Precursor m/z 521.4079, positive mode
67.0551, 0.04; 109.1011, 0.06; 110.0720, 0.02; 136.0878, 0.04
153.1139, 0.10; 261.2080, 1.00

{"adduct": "[2M+H]+", "formula": "C15H24N4", "groups": "secondary amine", "smiles": "C1(NC(C)C2CC2C2CC2)CCc2nnc(C)n2C1", "instrument": "Bruker timsTOF Pro 2", "collision_energy": "stepped 20/40/60 eV", "ccs": "249.9"}
